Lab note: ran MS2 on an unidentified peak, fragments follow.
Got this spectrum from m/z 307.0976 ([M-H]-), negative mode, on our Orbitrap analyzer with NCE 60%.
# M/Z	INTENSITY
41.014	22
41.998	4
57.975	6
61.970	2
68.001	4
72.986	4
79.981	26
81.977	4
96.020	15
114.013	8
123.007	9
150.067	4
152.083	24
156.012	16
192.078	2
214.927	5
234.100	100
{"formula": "C12H16N6O2S", "groups": "amide", "smiles": "C(=O)(Cn1nc2n(c1=O)CCCCC2)Nc1nnc(C)s1"}
